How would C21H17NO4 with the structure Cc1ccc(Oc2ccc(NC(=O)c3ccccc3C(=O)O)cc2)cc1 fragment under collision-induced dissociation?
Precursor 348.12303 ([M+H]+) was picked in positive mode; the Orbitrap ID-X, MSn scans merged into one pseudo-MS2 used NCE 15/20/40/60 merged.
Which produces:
|m/z|RelativeIntensity (%)|assignment|
|:-:|:-:|:-:|
|65.03844|19.4|C5H5+|
|66.04631|12.0|C5H6+|
|80.04937|5.2|C5H6N+|
|92.04937|3.9|C6H6N+|
|93.05720|83.7|C6H7N+|
|108.04425|6.4|C6H6NO+|
|121.02819|6.0|C7H5O2+|
|149.02322|27.6|C8H5O3+|
|167.07301|6.3|C12H9N+|
|168.05708|5.4|C12H8O+|
|200.10683|100.0|C13H14NO+|
|330.11213|7.6|C21H16NO3+|
